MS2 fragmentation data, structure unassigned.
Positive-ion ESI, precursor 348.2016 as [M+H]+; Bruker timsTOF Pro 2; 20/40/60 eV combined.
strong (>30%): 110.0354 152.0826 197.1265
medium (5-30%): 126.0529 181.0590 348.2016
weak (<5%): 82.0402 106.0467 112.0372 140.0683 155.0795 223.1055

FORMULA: C15H24F3N5O
SMILES: CC1CN(CC(F)(F)F)CCN(C(=O)Nc2cnn(C(C)C)c2)C1
NAME: 6-methyl-N-[1-(propan-2-yl)-1H-pyrazol-4-yl]-4-(2,2,2-trifluoroethyl)-1,4-diazepane-1-carboxamide
